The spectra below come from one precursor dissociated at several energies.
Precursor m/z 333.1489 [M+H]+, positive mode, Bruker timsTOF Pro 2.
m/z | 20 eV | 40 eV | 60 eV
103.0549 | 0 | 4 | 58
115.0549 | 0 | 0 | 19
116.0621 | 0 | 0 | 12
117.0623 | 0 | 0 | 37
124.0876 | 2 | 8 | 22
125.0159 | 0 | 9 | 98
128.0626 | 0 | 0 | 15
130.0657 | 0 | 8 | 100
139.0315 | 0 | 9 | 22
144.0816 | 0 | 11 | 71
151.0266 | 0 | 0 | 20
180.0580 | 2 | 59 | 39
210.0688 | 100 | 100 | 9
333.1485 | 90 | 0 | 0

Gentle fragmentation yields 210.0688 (C11H13ClNO+) as the main ion, while stronger fragmentation makes 130.0657 (C9H8N+) the main ion.
- Top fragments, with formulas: 210.0688 C11H13ClNO+; 180.0580 C10H11ClN+; 144.0816 C10H10N+; 139.0315 C8H8Cl+; 130.0657 C9H8N+; 128.0626 C10H8+; 125.0159 C7H6Cl+; 124.0876 C6H10N3+
- Empirical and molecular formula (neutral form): C17H21ClN4O
- Give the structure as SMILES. Cn1c(CN2CCOC(c3ccccc3Cl)C2)nnc1C1CC1
